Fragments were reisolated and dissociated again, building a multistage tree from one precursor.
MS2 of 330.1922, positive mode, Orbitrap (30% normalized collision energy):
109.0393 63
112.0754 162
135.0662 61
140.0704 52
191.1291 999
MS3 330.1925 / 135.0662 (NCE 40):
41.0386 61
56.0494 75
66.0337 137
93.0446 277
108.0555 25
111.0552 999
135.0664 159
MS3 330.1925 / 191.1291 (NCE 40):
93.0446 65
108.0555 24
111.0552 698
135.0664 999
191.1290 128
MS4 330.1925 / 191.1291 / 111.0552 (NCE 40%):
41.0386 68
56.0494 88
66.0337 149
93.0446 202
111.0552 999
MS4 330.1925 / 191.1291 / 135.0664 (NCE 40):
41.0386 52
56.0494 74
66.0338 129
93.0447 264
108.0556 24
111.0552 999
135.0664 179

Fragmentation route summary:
C17H24N5O2+, minus C11H17NO2 gives C6H7N4+
C17H24N5O2+, minus C7H9NO2 gives C10H15N4+, minus C4H8 gives C6H7N4+
ADDUCT: [M+H]+
FORMULA: C17H23N5O2
SMILES: CNC(=O)C1(c2nc(-c3ccc(NC(C)(C)C)cn3)no2)CCC1
